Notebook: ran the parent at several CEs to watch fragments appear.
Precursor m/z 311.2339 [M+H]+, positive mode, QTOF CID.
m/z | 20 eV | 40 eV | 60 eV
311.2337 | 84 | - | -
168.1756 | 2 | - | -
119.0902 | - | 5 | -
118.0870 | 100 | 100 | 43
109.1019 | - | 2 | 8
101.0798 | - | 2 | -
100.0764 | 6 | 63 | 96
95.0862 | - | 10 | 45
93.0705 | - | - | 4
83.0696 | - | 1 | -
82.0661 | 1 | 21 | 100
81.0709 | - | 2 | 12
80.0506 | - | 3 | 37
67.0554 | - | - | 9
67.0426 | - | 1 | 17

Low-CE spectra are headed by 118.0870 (C5H12NO2+); high-CE spectra are headed by 82.0661 (C5H8N+).
Formula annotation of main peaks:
118.0870 C5H12NO2+; 100.0764 C5H10NO+; 95.0862 C7H11+; 82.0661 C5H8N+; 81.0709 C6H9+; 80.0506 C5H6N+; 67.0426 C4H5N+
Empirical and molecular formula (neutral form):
C17H30N2O3
Output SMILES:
O=C(NC1CCC2(CCCCC2)CC1)N1CC(O)CC1CO
